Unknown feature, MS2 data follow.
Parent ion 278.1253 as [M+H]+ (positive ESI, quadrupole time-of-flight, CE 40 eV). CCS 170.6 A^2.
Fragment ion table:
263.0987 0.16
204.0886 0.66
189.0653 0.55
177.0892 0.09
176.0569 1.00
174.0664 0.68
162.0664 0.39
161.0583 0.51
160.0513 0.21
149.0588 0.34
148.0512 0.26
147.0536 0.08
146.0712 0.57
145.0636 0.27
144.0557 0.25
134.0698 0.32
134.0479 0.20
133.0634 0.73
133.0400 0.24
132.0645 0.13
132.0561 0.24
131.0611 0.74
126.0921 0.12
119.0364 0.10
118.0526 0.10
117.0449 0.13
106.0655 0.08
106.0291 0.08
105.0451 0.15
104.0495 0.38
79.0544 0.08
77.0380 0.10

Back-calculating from [M+H]+, 278.1253 - 1.0073 yields a neutral mass of 277.1180 Da.
10 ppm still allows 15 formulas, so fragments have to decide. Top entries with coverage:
C12H15N5O3 +1.9 ppm, 98%
C10H12FN9 -7.0 ppm, 93%
C12H15F4N3 -7.9 ppm, 70%
The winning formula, C12H15N5O3, shows a +1.9 ppm deviation and RDBE 8.
Breaking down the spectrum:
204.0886 C9H10N5O+, loss of C3H6O2
176.0569 C7H6N5O+, loss of C5H10O2
161.0583 C10H9O2+, loss of C2H7N5O
149.0588 C9H9O2+, loss of C3H7N5O
104.0495 C7H6N+, loss of C5H10N4O3
Everything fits 2-ethoxy-N-[4-methoxy-3-(1H-1,2,3,4-tetrazol-1-yl)phenyl]acetamide, C12H15N5O3, SMILES CCOCC(=O)Nc1ccc(OC)c(-n2cnnn2)c1.
